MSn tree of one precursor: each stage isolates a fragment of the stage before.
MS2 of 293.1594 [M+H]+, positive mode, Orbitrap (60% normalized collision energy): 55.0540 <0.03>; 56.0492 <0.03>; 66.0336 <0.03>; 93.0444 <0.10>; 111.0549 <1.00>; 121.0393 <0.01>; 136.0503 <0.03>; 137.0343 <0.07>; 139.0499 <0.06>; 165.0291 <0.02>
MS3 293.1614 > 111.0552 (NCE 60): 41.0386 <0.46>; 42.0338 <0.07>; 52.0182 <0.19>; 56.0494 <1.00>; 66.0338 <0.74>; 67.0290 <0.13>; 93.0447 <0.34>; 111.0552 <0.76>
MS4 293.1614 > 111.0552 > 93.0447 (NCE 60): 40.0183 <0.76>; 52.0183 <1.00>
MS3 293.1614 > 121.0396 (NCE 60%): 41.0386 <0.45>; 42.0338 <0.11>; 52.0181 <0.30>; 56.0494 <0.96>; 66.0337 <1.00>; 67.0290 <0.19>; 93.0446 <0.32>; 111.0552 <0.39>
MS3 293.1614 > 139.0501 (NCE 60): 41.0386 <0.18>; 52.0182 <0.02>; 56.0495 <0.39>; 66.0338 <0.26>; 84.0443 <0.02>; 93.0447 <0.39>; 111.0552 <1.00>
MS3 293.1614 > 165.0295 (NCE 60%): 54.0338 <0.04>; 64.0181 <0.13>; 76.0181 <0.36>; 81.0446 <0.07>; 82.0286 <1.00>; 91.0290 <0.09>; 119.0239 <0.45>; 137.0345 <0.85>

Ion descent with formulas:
C14H21N4O3+ -(C9H14N2O2)-> C5H7N2O+ -(H2O)-> C5H5N2+
C14H21N4O3+ -(C8H16N2O2)-> C6H5N2O+
Top-ranked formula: C14H20N4O3. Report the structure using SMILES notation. C1(C)(C)CC(NC(=O)Nc2ccc(C(N)=O)nc2)CCO1.
